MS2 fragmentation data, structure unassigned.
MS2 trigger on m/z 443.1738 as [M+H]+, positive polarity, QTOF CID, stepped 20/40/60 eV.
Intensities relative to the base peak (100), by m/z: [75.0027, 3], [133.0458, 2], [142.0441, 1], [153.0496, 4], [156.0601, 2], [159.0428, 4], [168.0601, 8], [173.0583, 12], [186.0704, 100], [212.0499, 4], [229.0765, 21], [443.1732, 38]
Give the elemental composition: C20H25F3N4O2S. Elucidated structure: CC(C)CC(NC(=O)Nc1nnc(C2CCOCC2)s1)c1cccc(C(F)(F)F)c1. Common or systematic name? 1-{3-methyl-1-[3-(trifluoromethyl)phenyl]butyl}-3-[5-(oxan-4-yl)-1,3,4-thiadiazol-2-yl]urea.
